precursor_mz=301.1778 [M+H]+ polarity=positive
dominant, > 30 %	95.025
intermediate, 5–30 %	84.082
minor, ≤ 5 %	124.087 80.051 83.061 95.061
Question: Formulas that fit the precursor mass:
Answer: C7H22ClFN10 (+1.3 ppm), C15H20N6O (+2.2 ppm), C12H24N6OS (-9.0 ppm); 22 CHNOPSFCl formulas within 10 ppm
Question: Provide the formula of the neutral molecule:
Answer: C15H20N6O
Question: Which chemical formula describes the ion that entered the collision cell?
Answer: C15H21N6O+
Question: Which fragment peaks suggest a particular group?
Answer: 84.082 = tetrahydropyridinium (piperidine type)
Question: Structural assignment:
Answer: Cc1ccc(N(C)C2CCN(C(=O)c3cc[nH]n3)CC2)nn1
Question: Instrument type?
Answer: Bruker timsTOF Pro 2
Question: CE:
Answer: 60 eV
Question: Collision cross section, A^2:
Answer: 169.4
